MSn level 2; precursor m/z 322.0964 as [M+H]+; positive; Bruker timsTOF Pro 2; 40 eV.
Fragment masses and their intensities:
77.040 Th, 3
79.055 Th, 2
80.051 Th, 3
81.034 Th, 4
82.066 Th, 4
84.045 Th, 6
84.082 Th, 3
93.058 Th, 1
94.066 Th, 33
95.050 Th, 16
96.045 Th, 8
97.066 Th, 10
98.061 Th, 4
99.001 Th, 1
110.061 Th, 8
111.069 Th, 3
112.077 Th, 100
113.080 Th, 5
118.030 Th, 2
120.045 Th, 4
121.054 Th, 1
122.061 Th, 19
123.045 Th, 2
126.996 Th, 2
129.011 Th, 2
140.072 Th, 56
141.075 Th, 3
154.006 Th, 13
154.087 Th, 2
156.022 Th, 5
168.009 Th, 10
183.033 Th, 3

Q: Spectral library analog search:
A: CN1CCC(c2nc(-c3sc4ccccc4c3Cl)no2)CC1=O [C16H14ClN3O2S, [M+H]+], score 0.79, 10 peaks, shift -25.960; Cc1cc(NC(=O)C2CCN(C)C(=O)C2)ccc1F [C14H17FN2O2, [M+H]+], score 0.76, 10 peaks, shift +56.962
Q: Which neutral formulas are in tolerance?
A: C9H19F3N3O2PS (+1.1 ppm), C15H16ClN3O3 (+3.4 ppm), C14H16N3O4P (+4.0 ppm), C7H21Cl2N7OS (-4.4 ppm), C15H16ClF4N (-5.0 ppm); 66 CHNOPSFCl formulas within 10 ppm
Q: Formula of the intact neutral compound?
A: C15H16ClN3O3
Q: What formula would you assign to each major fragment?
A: 168.009 C10H2NO2+; 122.061 C7H8NO+; 112.077 C6H10NO+; 110.061 C6H8NO+; 97.066 C6H9O+; 96.045 C5H6NO+; 95.050 C6H7O+; 94.066 C6H8N+
Q: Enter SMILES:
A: COc1c(Cl)cccc1-c1noc(CCC2CCC(=O)N2)n1
